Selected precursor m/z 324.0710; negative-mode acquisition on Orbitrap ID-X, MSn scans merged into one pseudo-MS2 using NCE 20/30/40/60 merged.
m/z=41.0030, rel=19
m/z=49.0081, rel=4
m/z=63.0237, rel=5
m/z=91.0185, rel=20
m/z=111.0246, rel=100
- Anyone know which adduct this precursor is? [M-H]-
- Predicted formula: C15H16FNO4S
- Write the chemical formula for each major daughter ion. 111.0246 C6H4FO-; 91.0185 C6H3O-; 63.0237 C5H3-; 41.0030 C2HO-
- Enter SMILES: c1cc(OCCS(=O)(=O)Nc2ccccc2OC)ccc1F
